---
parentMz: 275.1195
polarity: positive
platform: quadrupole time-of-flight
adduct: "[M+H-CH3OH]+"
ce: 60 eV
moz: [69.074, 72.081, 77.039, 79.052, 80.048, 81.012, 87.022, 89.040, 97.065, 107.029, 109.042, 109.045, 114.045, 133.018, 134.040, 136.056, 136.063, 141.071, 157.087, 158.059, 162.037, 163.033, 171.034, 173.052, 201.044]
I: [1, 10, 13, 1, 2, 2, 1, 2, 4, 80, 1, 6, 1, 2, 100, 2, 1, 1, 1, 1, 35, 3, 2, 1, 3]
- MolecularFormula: C16H19FN2O3
- What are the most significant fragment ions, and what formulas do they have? 162.037 C9H5FNO+, 134.040 C8H5FN+, 77.039 C6H5+
- Structure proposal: CCC(C)(CC(=O)OC)NC(=O)c1c[nH]c2cc(F)ccc12
